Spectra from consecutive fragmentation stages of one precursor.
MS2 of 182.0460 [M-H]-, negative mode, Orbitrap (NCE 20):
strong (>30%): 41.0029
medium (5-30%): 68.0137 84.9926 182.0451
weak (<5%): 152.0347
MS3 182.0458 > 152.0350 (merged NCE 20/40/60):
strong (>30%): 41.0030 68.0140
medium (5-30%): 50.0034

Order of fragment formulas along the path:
C8H8NO4- -(CH2O)-> C7H6NO3-
1. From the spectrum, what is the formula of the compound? C8H9NO4
2. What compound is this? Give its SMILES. CC1(c2nocc2C(=O)O)COC1
